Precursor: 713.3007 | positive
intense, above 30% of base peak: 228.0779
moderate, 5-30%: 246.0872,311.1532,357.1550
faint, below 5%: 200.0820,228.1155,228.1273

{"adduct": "[2M+H]+", "formula": "C18H20N4O4", "fragments": "228.0779 C12H10N3O2+", "rdbe": "11", "smiles": "Cn1cncc1C(=O)Nc1cccc(C(=O)N2CCCCC2C(=O)O)c1", "name": "1-[3-(1-methyl-1H-imidazole-5-amido)benzoyl]piperidine-2-carboxylic acid", "instrument": "Bruker timsTOF Pro 2", "collision_energy": "60 eV", "ccs": "249.2"}
